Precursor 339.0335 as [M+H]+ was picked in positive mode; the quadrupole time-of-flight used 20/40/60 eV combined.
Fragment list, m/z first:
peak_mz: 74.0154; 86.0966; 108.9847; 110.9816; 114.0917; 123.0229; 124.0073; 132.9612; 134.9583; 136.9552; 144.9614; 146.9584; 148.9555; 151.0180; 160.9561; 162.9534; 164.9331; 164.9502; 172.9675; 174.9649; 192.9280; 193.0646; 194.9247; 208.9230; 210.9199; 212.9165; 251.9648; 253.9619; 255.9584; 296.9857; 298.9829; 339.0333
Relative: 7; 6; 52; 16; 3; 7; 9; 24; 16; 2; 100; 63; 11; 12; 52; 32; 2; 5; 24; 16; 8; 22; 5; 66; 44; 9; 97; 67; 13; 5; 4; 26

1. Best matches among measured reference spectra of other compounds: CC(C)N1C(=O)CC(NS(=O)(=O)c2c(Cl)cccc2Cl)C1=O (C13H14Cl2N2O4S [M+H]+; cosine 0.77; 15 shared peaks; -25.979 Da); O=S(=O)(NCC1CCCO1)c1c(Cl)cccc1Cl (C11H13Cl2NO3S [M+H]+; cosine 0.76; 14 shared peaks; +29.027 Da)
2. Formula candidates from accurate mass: C12H16Cl2N2O3S (+1.0 ppm), C8H15Cl2F2N4O2P (-4.6 ppm), C10H12ClF5N2OS (-5.0 ppm), C12H11N4O4PS (+7.0 ppm); 126 CHNOPSFCl formulas within 10 ppm
3. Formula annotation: C12H16Cl2N2O3S
4. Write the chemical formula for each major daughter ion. 296.9857 C9H11Cl2N2O3S+, 251.9648 C8H8Cl2NO2S+, 208.9230 C6H3Cl2O2S+, 193.0646 C6H13N2O3S+, 192.9280 C6H3Cl2OS+, 86.0966 C5H12N+, 74.0154 C6H2+
5. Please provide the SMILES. CC(C)NC(=O)C(C)NS(=O)(=O)c1c(Cl)cccc1Cl
